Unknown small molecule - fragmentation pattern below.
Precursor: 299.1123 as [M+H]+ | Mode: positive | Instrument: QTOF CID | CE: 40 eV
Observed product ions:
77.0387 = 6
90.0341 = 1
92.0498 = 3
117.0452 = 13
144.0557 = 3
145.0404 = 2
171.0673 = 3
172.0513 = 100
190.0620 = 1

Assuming [M+H]+, what neutral mass results? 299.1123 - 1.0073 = 298.1050 Da.
Elemental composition C13H13F3N4O (+2.9 ppm, RDBE 8), picked from 38 formulas within 10 ppm.
With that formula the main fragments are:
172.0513 C9H6N3O+, loss of C4H8F3N
77.0387 C6H5+, loss of C7H9F3N4O; phenyl
The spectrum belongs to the C13H13F3N4O compound FC(F)(F)C(CC)NC(=O)c1ncn(-c2ccccc2)n1.
Isomers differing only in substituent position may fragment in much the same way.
